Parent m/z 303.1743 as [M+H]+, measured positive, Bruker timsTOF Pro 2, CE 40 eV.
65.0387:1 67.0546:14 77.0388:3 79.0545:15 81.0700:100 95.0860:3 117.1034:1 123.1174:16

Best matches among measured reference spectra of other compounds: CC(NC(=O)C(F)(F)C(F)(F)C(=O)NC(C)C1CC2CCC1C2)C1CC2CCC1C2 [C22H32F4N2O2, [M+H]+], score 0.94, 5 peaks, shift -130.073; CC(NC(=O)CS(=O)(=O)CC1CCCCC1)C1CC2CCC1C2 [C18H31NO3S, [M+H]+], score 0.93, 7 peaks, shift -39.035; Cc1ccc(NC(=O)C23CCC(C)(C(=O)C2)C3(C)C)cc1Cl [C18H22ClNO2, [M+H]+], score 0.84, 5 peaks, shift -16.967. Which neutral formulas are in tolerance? C14H26N2O3S (+2.0 ppm), C9H21F3N6O2 (-2.6 ppm), C16H27ClO3 (+7.1 ppm); 19 CHNOPSFCl formulas within 10 ppm. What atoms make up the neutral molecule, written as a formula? C14H26N2O3S. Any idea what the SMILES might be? CCNC(=O)C(C)NS(=O)(=O)CC12CCC(CC1)CC2.
